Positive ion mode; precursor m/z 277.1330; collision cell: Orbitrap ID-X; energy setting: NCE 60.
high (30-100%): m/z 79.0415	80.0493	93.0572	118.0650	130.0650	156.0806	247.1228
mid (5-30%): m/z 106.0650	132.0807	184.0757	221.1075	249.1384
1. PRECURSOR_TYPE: [M+H]+
2. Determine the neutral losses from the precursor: CH2O (formaldehyde) to 247.1228
3. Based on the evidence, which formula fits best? C18H16N2O
4. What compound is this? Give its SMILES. O=C1C(=Cc2ccncc2)CCCC1=Cc1ccncc1
5. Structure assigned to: SC66
